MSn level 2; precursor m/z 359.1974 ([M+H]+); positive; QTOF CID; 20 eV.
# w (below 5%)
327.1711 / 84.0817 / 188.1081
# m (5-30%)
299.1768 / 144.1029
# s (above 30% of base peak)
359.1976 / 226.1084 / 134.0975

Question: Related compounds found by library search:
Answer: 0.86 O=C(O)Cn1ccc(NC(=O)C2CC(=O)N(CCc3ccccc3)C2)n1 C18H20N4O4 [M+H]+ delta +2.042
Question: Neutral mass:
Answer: 358.1893
Question: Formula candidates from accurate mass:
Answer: C20H26N2O4 (+2.4 ppm), C15H27ClN6O2 (+4.8 ppm), C20H29ClF2O (+7.3 ppm), C16H28FN4O2P (-9.1 ppm); 54 CHNOPSFCl formulas within 10 ppm
Question: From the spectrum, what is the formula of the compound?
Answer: C20H26N2O4
Question: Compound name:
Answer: methyl 1-[1-(2,3-dimethylphenyl)-5-oxopyrrolidine-3-carbonyl]piperidine-2-carboxylate
Question: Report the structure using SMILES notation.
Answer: COC(=O)C1CCCCN1C(=O)C1CC(=O)N(c2cccc(C)c2C)C1
